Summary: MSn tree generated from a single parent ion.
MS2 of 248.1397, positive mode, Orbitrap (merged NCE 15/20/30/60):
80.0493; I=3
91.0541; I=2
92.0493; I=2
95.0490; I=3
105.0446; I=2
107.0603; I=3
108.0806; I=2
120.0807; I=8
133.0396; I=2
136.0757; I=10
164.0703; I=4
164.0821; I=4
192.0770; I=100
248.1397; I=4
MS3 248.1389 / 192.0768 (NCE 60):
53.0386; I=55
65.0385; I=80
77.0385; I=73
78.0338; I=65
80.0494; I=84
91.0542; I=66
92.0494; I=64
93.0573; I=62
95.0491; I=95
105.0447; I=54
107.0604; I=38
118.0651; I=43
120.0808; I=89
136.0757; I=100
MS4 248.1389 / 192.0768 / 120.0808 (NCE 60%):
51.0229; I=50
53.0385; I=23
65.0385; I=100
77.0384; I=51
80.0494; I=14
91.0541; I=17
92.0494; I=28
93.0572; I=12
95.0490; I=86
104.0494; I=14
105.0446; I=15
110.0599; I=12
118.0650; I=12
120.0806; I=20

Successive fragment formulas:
C13H18N3O2+, minus C4H8 gives C9H10N3O2+
Question: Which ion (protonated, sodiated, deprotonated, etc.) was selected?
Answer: [M+H]+
Question: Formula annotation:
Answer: C13H17N3O2
Question: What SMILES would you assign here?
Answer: Cc1cc(C(=O)O)c2c(C)nn(C(C)(C)C)c2n1
